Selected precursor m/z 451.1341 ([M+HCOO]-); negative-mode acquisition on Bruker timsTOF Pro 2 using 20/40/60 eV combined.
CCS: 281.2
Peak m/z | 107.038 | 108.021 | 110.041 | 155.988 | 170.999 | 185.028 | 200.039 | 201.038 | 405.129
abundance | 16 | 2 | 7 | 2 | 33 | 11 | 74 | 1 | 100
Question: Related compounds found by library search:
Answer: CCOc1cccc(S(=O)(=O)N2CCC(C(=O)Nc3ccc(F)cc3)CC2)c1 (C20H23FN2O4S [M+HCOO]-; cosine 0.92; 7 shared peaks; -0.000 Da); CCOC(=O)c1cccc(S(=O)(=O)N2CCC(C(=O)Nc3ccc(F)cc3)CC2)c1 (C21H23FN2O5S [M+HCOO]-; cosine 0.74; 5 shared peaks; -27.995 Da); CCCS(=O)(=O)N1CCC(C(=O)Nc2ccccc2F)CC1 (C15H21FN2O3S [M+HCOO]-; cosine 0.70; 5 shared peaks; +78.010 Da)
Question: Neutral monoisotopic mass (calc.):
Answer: 406.1363
Question: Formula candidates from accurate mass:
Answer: C20H23FN2O4S (-0.9 ppm), C16H32Cl2O5S (+2.8 ppm), C16H29Cl2FO6 (+8.3 ppm); 176 CHNOPSFCl formulas within 10 ppm
Question: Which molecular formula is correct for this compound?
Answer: C20H23FN2O4S
Question: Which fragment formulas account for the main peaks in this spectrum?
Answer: 405.129 C20H22FN2O4S-, 200.039 C8H10NO3S-, 185.028 C8H9O3S-, 170.999 C6H5NO3S-, 110.041 C6H5FN-, 107.038 C6H5NO-
Question: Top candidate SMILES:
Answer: c1(S(=O)(=O)N2CCC(C(=O)Nc3ccc(F)cc3)CC2)ccc(OCC)cc1
